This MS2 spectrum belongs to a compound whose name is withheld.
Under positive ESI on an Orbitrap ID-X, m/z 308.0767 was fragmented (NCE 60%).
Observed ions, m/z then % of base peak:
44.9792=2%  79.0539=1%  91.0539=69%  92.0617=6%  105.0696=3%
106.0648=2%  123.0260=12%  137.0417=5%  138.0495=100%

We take [M+H]+, so the intact neutral weighs 308.0767 - 1.0073 = 307.0694 Da.
formula_candidates=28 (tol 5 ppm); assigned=C15H17NO2S2; error=-2.1 ppm; rdbe=8
Proposed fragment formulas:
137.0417 C8H9S+, loss of C7H9NO2S
123.0260 C7H7S+, loss of C8H11NO2S
92.0617 C7H8+, loss of C8H10NO2S2
91.0539 C7H7+, loss of C8H11NO2S2
ID: Cc1ccc(S(C)=NS(=O)(=O)c2ccc(C)cc2)cc1  FORMULA: C15H17NO2S2
